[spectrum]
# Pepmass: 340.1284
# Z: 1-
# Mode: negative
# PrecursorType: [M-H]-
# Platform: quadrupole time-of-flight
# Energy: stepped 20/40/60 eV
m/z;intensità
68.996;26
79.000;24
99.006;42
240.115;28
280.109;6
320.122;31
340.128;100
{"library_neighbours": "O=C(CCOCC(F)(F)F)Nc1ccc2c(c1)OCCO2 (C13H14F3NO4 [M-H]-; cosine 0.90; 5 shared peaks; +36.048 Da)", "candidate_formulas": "C11H21F6N3S (-1.1 ppm), C16H18F3N3O2 (+1.7 ppm), C15H23ClF3NO2 (-3.7 ppm), C12H25FN3O3PS (+5.4 ppm); 56 CHNOPSFCl formulas within 10 ppm", "formula": "C16H18F3N3O2", "fragments": "320.122 C16H16F2N3O2-; 280.109 C16H14N3O2-; 240.115 C14H14N3O-; 99.006 C2H2F3O-; 79.000 C2HF2O-; 68.996 CF3-", "smiles": "Cc1nn(-c2ccccc2)c(C)c1NC(=O)CCOCC(F)(F)F"}
